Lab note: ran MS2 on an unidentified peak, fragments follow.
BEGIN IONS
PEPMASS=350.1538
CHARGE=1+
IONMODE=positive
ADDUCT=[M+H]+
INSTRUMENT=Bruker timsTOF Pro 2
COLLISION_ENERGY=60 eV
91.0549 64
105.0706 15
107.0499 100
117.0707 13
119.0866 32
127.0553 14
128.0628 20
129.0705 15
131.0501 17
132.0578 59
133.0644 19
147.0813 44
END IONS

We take [M+H]+, so the intact neutral weighs 350.1538 - 1.0073 = 349.1465 Da.
Of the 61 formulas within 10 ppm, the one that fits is C17H23N3O3S (+1.5 ppm, RDBE 8).
Peak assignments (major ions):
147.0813 C10H11O+, loss of C7H13N3O2S
132.0578 C4H10N3S+, loss of C13H14O3
119.0866 C9H11+, loss of C8H13N3O3S
107.0499 C7H7O+, loss of C10H17N3O2S
91.0549 C7H7+, loss of C10H17N3O3S; benzyl/tropylium
Annotated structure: 5-{[2-(4-ethoxyphenyl)pyrrolidin-1-yl]sulfonyl}-1,4-dimethyl-1H-pyrazole (C17H23N3O3S), CCOc1ccc(C2CCCN2S(=O)(=O)c2c(C)cnn2C)cc1
